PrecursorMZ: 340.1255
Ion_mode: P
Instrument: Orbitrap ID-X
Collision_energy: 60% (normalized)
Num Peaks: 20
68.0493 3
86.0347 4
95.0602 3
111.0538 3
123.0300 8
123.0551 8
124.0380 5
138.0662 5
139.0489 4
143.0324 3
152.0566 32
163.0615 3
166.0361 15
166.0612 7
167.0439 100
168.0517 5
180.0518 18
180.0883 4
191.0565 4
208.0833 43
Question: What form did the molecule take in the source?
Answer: [M+H]+
Question: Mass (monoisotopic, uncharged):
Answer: 339.1179
Question: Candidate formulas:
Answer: C13H17N5O6 (+1.0 ppm), C9H21F4N5S2 (+2.3 ppm), C10H21ClF3N3O4 (+2.8 ppm), C16H16F3N3O2 (-3.7 ppm), C8H18ClF4N7O (-4.5 ppm); 34 CHNOPSFCl formulas within 5 ppm
Question: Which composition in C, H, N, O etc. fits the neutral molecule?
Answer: C13H17N5O6
Question: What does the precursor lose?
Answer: C5H8O4 (an anhydropentose) to 208.0833
Question: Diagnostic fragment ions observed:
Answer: 152.0566 = protonated guanine
Question: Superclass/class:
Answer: Nucleosides, nucleotides, and analogues / Purine nucleosides
Question: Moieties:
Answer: alcohol, imidazole, pyrimidine
Question: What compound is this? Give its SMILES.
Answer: C=CCn1c(=O)n(C2OC(CO)C(O)C2O)c2[nH]c(N)nc(=O)c21
